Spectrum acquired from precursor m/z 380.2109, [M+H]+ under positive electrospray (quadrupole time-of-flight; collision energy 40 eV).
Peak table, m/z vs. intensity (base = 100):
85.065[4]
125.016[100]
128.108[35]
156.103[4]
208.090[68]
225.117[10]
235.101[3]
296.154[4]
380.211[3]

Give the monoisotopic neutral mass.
379.2027
What's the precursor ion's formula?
C20H31ClN3O2+
Q: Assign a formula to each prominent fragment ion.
225.117 C12H18ClN2+, 208.090 C12H15ClN+, 128.108 C7H14NO+, 125.016 C7H6Cl+, 85.065 C5H9O+
Give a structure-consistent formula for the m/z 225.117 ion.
C12H18ClN2+
Fragment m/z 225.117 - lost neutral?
C8H13NO2
Which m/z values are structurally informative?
125.016 = chlorobenzyl
Molecular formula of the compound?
C20H30ClN3O2
Determine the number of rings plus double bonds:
7
functional_groups:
amide; tertiary amine; benzene ring; piperidine; aryl chloride
Assigned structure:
c1cc(CN2CCC(NC(=O)C(C)NC(=O)C(C)(C)C)CC2)ccc1Cl
